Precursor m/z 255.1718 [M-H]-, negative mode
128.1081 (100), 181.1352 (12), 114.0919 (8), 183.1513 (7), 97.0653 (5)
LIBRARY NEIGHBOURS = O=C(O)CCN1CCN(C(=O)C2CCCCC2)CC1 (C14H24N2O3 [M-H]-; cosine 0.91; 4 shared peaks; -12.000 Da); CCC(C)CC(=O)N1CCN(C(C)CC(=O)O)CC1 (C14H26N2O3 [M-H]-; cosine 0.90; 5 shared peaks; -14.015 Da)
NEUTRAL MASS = 256.1787
CANDIDATE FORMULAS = C13H24N2O3 (+1.5 ppm), C11H21FN6 (-8.2 ppm), C13H24F4 (-9.1 ppm)
FORMULA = C13H24N2O3
GROUPS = carboxylic acid; amide; tertiary amine; piperazine
SMILES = CC(C)CCC(=O)N1CCN(CCC(=O)O)CC1
INSTRUMENT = Bruker timsTOF Pro 2
COLLISION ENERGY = 40 eV
CCS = 174.6
